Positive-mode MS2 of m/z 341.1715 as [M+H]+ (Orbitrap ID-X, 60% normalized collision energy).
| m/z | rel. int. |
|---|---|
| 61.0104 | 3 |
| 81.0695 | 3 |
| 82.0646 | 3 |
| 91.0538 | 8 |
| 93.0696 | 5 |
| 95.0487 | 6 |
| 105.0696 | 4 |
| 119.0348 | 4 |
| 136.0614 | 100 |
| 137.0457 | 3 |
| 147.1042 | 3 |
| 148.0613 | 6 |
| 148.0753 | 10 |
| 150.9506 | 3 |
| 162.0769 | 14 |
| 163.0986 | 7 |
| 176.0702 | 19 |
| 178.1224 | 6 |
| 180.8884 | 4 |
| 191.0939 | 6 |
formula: C17H20N6O2
smiles: COc1c(C)ccc(NC(=O)C(C)n2cnc3c(N)ncnc32)c1C
